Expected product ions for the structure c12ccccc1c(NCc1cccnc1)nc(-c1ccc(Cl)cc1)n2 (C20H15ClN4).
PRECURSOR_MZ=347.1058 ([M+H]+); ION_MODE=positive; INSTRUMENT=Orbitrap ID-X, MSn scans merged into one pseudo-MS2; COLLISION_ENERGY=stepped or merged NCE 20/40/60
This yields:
65.0384|675
92.0492|999
110.0598|92
118.0524|47
130.0399|36
239.0371|139
256.0636|65
347.1054|864
